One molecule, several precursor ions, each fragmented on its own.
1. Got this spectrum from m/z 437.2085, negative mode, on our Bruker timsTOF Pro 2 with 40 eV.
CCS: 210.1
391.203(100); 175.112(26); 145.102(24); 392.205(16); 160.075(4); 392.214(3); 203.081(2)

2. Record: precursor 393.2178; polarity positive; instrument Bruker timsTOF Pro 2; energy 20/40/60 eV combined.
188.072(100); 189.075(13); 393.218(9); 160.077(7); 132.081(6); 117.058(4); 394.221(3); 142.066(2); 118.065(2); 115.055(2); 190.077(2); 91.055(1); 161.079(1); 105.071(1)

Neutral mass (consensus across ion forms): 392.2103 from 437.2085 as [M+HCOO]-; 392.2105 from 393.2178 as [M+H]+
Q: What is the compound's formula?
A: C24H28N2O3
Q: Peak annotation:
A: from the [M+HCOO]- precursor, 391.203 C24H27N2O3-; 175.112 C12H15O-; 160.075 C10H10NO-; 145.102 C11H13-
Q: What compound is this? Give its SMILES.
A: O1CCC(CNC(=O)c2ccc3c(c2)CCC(=O)N3C)(c2ccccc2C)CC1
